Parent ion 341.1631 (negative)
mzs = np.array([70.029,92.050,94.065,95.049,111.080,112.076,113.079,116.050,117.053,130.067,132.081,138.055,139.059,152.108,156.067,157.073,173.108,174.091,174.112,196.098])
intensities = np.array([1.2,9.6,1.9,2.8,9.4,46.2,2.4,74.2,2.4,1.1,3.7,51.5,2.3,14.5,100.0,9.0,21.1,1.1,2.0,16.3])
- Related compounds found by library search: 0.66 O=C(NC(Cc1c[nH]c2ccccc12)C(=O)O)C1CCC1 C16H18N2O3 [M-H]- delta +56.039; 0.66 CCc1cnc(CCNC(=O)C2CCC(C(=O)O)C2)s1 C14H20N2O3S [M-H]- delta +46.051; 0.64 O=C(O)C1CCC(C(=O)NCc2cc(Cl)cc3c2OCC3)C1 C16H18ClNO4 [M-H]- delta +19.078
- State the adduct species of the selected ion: [M-H]-
- Candidate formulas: C15H23FN4O4 (+0.1 ppm), C18H22N4O3 (+3.5 ppm), C12H27ClN4O5 (+9.9 ppm); 47 CHNOPSFCl formulas within 10 ppm
- Write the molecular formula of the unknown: C18H22N4O3
- Assign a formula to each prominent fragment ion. 196.098 C10H14NO3-, 156.067 C7H10NO3-, 152.108 C9H14NO-, 138.055 C7H8NO2-, 112.076 C6H10NO-
- Identify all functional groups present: carboxylic acid, amide, benzene ring
- Please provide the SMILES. CC(C)(NC(=O)C1CCC(C(=O)O)C1)c1cn(-c2ccccc2)nn1
- Instrument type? Bruker timsTOF Pro 2
- Energy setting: 40 eV
- CCS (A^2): 193.6
